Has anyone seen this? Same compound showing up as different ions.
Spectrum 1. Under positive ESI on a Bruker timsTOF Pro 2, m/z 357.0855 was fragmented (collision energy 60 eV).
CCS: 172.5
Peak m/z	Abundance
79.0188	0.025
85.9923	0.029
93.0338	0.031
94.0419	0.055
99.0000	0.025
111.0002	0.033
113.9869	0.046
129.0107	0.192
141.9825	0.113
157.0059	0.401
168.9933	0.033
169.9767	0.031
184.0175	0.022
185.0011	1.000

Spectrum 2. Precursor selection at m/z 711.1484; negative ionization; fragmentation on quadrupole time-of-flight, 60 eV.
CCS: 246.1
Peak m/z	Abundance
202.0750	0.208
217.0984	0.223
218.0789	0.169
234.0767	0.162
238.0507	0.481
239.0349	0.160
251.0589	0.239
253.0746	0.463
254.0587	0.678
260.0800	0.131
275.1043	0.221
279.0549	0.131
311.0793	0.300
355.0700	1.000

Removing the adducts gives 356.0782 from 357.0855 as [M+H]+; 356.0778 from 711.1484 as [2M-H]-.
1. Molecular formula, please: C15H17ClN2O6
2. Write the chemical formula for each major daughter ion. from the [M+H]+ precursor, 185.0011 C8H6ClO3+, 157.0059 C7H6ClO2+, 129.0107 C6H6ClO+, 111.0002 C6H4Cl+
3. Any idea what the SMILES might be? c1c(C(=O)N2CCCC2C(=O)O)cc(OC)c(OCC(N)=O)c1Cl
